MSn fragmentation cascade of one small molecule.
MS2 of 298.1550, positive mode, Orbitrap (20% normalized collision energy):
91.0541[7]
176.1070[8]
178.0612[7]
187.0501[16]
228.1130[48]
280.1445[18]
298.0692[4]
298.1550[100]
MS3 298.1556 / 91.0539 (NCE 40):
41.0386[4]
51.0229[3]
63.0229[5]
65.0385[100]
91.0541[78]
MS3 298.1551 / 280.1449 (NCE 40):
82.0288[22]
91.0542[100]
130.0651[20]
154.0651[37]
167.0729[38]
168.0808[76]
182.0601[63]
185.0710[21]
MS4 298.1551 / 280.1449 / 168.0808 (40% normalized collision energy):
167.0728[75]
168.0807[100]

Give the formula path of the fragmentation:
C17H20N3O2+, minus C10H13N3O2 gives C7H7+
C17H20N3O2+, minus H2O gives C17H18N3O+
Adduct	[M+H]+
Formula	C17H19N3O2
Smiles	C(=O)(Nc1cc(C(=O)NCc2ccccc2)ccn1)C(C)C
